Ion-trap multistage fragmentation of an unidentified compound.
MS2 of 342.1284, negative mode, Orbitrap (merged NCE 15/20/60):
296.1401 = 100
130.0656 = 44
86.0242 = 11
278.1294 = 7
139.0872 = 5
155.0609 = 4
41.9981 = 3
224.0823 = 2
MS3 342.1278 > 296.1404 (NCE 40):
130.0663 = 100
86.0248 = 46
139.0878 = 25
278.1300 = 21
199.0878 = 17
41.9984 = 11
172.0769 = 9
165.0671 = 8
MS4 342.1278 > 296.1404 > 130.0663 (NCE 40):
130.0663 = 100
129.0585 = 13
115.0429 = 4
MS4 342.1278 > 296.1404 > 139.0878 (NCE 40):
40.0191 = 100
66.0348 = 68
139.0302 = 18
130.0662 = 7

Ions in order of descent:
C18H20N3O2S- -(CH2S)-> C17H18N3O2- -(C8H10N2O2)-> C9H8N-
C18H20N3O2S- -(CH2S)-> C17H18N3O2- -(C10H7NO)-> C7H11N2O-
Question: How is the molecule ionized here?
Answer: [M-H]-
Question: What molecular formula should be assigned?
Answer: C18H21N3O2S
Question: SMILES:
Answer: Cc1cccc2cc(C(=O)N3CSCC3C(=O)NCC3CC3)[nH]c12
